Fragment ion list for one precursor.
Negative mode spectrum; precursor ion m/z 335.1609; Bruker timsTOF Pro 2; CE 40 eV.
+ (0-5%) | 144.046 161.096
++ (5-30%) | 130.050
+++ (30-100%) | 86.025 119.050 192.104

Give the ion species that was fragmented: [M-H]-. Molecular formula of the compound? C17H24N2O5. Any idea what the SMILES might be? CCOc1ccc(CC(CNC(=O)C2COCCO2)C(N)=O)cc1.
